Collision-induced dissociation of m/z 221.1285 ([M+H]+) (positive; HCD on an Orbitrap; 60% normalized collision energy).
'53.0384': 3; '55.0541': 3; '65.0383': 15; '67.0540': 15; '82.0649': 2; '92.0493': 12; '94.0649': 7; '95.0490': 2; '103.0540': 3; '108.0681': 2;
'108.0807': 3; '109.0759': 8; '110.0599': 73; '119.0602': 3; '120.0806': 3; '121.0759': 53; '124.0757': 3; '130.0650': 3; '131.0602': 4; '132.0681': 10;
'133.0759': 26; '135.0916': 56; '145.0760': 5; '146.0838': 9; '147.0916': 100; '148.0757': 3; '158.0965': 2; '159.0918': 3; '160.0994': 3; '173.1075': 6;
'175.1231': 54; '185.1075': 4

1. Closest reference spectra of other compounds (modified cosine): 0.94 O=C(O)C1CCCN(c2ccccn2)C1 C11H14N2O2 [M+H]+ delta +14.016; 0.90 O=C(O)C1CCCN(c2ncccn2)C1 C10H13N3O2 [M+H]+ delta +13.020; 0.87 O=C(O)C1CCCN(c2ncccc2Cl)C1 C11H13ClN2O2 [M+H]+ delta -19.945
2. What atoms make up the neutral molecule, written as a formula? C12H16N2O2
3. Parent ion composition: C12H17N2O2+
4. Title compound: 1-(5-METHYLPYRIDIN-2-YL)PIPERIDINE-3-CARBOXYLIC ACID
5. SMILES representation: Cc1ccc(N2CCCC(C(=O)O)C2)nc1
